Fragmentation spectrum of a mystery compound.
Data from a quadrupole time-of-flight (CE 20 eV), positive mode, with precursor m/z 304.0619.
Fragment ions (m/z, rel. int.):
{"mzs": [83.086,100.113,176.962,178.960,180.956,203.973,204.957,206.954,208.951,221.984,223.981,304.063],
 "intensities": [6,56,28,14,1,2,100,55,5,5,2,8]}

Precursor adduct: [M+H]+
What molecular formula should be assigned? C12H15Cl2N3O2
Enter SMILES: O=C(Cn1ncc(Cl)c(Cl)c1=O)NC1CCCCC1
Compound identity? N-cyclohexyl-2-(4,5-dichloro-6-oxo-1,6-dihydropyridazin-1-yl)acetamide
